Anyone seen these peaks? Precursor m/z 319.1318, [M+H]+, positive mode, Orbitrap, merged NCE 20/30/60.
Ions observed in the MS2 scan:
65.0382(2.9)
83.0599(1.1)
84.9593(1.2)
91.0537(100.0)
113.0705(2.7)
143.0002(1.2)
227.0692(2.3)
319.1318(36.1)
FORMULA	C16H19ClN4O
DIAGNOSTIC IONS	91.0537 = benzyl/tropylium
SMILES	Cn1ncc(Cl)c1C(=O)N1CCN(Cc2ccccc2)CC1
NAME	(4-benzylpiperazin-1-yl)(4-chloro-1-methyl-1H-pyrazol-5-yl)methanone
